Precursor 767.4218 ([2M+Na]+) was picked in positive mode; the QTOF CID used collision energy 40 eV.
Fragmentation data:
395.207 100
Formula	C20H28N4O3
